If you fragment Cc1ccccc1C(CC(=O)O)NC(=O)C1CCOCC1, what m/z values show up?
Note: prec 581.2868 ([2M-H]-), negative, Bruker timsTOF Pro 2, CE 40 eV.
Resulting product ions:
- high, > 30 %: 290.140 [C16H20NO4-]
- mid, 5–30 %: 128.072 [C6H10NO2-]
